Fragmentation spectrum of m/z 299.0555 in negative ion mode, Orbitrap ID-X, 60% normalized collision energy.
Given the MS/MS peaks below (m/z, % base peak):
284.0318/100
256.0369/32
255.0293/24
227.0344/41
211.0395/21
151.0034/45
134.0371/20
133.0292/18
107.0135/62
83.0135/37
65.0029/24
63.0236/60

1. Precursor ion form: [M-H]-
2. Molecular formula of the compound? C16H12O6
3. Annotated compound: Diosmetin
4. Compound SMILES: c1(-c2ccc(OC)c(O)c2)cc(=O)c2c(O)cc(O)cc2o1
5. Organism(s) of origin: Salvia nutans, Salvia candidissima, Origanum vulgare, Mentha spicata and others
